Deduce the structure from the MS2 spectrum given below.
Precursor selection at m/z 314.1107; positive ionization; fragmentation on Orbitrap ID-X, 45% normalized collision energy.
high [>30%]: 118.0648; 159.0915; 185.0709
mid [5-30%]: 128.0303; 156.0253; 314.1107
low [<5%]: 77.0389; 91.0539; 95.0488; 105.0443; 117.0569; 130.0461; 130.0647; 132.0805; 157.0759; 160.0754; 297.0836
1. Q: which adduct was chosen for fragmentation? [M+H]+
2. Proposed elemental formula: C17H13F2N3O
3. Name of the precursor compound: N-(3,5-difluorophenyl)-5-methyl-1-phenyl-1H-pyrazole-4-carboxamide
4. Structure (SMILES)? Cc1c(C(=O)Nc2cc(F)cc(F)c2)cnn1-c1ccccc1
